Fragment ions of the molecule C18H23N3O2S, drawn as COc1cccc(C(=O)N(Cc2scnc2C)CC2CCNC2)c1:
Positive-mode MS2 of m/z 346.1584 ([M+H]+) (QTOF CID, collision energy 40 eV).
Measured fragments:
Ion m/z = 82.066,85.011,107.050,112.022,135.045,148.076,235.146
rel. int. = 3,9,6,100,31,3,5
label = C5H8N+,-,C7H7O+,C5H6NS+,C8H7O2+,C9H10NO+,C13H19N2O2+
Ion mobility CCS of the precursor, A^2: 183.6
